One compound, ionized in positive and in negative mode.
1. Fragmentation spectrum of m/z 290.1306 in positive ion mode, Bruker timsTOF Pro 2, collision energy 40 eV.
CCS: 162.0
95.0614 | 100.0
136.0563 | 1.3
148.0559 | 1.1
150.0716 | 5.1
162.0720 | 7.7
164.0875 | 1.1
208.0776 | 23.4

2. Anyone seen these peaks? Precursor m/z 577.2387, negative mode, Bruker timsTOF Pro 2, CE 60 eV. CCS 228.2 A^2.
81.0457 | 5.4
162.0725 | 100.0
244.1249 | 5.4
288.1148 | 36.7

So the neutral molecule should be 289.1233 from 290.1306 as [M+H]+, 289.1230 from 577.2387 as [2M-H]-.
{"formula": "C15H16FN3O2", "fragments": "from the [2M-H]- precursor, 288.1148 C15H15FN3O2-; 244.1249 C14H15FN3-; 162.0725 C10H9FN-; 81.0457 C4H5N2-", "smiles": "Cn1ccnc1CN1CC(C(=O)O)Cc2cc(F)ccc21"}
